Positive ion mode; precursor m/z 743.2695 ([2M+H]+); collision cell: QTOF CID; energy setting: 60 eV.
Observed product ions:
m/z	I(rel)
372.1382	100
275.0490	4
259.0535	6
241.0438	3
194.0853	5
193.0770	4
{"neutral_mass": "371.1304", "formula": "C19H21N3O3S", "precursor_ion": "C38H43N6O6S2+", "smiles": "CC1CN(S(=O)(=O)c2cccc(-c3cn4ccccc4n3)c2)CC(C)O1"}
